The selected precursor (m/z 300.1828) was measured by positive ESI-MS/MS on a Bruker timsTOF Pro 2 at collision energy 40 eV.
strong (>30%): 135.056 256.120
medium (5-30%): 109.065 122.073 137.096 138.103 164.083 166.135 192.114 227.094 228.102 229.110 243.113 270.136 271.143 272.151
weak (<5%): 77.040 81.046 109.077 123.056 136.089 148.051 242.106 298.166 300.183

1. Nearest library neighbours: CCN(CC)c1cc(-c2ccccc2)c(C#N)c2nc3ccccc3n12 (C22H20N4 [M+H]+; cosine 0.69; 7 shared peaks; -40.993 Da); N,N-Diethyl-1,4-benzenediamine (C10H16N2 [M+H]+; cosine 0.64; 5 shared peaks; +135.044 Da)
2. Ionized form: [M+H]+
3. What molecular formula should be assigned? C16H21N5O
4. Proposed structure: C(C)N(CC)c1ccc(NC(=O)c2cc(C3CC3)[nH]n2)cn1
